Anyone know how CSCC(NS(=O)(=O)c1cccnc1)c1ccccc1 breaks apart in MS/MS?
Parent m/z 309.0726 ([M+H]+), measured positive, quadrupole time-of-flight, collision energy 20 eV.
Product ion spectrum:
118.0655 = 5 = C8H8N+; 119.0733 = 8 = C8H9N+; 136.0346 = 4 = C8H8S+; 144.0122 = 6 = C5H6NO2S+; 151.0583 = 100 = C9H11S+; 153.0554 = 6
159.0230 = 34; 161.0199 = 2; 166.0691 = 6 = C9H12NS+; 205.0108 = 7; 261.0698 = 16 = C13H13N2O2S+; 309.0727 = 15 = C14H17N2O2S2+
